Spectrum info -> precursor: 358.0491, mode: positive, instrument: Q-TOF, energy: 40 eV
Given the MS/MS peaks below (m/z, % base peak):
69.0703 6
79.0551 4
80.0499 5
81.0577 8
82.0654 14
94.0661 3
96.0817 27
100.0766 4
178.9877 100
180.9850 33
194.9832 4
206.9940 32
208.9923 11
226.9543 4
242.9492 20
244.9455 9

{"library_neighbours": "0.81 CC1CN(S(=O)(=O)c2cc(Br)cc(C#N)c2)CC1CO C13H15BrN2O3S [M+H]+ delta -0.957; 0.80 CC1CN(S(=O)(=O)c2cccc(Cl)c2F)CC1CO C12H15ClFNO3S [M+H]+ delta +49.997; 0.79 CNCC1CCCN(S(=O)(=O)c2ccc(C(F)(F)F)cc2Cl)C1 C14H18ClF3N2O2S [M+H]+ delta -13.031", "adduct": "[M+H]+", "neutral_mass": "357.0413", "formula": "C13H15ClF3NO3S", "smiles": "CC1CN(S(=O)(=O)c2ccc(C(F)(F)F)cc2Cl)CC1CO", "name": "[(3S,4S)-1-[2-chloro-4-(trifluoromethyl)benzenesulfonyl]-4-methylpyrrolidin-3-yl]methanol"}
